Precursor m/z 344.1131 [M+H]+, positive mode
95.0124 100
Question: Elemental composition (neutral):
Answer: C18H17NO6
Question: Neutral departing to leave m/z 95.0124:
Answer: C13H15NO4
Question: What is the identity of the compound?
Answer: ethyl {3-[2-(furan-2-yl)-2-oxoethyl]-3-hydroxy-2-oxo-2,3-dihydro-1H-indol-1-yl}acetate
Question: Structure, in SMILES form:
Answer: CCOC(=O)CN1C(=O)C(O)(CC(=O)c2ccco2)c2ccccc21
Question: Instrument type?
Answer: Orbitrap ID-X
Question: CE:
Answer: NCE 60%
